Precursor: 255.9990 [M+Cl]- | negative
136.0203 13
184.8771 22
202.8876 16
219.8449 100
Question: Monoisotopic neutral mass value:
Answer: 221.0300
Question: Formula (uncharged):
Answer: C8H6F3NO3
Question: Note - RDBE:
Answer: 5
Question: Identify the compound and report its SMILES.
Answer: O=C(O)c1cccn(CC(F)(F)F)c1=O
Question: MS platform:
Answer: Orbitrap ID-X
Question: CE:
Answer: stepped or merged NCE 15/20/60
